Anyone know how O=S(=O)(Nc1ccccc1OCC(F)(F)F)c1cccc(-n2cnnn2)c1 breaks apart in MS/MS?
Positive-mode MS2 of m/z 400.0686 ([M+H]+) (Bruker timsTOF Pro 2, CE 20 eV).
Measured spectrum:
92.050 163
108.045 168
119.061 256
120.045 439
190.048 538
191.056 999
357.052 175
400.069 990
CCS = 183.9
